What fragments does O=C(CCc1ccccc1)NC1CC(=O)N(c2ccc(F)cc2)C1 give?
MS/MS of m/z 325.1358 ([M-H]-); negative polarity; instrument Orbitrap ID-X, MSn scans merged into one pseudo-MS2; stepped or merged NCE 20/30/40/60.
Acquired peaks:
mz,intensity,formula
325.135,38,C19H18FN2O2-
240.081,7,
176.051,100,C10H7FNO-
175.044,2,C10H6FNO-
148.077,54,C9H10NO-
146.041,24,C9H5FN-
131.050,3,C9H7O-
128.051,3,C9H6N-
126.035,33,C9H4N-
95.030,6,C6H4F-
52.019,9,C3H2N-
49.008,2,C4H-
41.998,58,CNO-
